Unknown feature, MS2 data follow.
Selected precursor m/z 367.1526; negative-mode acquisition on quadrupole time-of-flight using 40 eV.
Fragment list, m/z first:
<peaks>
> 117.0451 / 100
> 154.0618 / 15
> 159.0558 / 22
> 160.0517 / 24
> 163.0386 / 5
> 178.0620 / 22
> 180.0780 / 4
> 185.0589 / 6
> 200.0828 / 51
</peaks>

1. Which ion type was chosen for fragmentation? [M-H]-
2. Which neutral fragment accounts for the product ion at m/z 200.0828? C7H9N3O2
3. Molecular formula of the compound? C18H20N6O3
4. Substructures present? amide, pyridine, pyrrolidine, pyrazole, pyrimidine
5. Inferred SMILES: Cn1c(N2CCC(NC(=O)c3ccn4nccc4c3)C2)cc(=O)n(C)c1=O
